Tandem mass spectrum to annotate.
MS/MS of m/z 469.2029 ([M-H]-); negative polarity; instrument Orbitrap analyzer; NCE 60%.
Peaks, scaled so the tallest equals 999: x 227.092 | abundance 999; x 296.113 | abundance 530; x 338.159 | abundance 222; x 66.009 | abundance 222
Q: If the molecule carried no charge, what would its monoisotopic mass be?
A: 470.2100
Q: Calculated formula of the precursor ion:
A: C23H29N6O3S-
Q: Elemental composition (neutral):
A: C23H30N6O3S
Q: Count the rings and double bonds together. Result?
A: 12
Q: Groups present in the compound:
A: amide, thioether, benzene ring, pyrimidine
Q: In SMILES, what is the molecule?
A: CCCn1c(=O)c2ccc(C(=O)NC3CCCC3)cc2n2c(SCC(=O)NC(C)C)nnc12
